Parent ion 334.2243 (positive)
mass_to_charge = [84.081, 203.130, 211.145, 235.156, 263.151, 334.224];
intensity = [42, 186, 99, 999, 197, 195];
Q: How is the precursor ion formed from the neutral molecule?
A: [M+H]+
Q: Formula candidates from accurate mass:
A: C17H27N5O2 (+1.6 ppm), C14H28FN5O3 (-1.8 ppm), C14H31N5O2S (-8.5 ppm), C17H32FNO2S (+9.7 ppm), C14H28F5N3 (-9.9 ppm); 13 CHNOPSFCl formulas within 10 ppm
Q: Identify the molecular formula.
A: C17H27N5O2
Q: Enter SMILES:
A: COC1CC(C(=O)N2CCCC2)N(Cc2nnc3n2CCCC3)C1
Q: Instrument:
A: Bruker timsTOF Pro 2
Q: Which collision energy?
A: 20 eV
Q: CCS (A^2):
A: 181.4
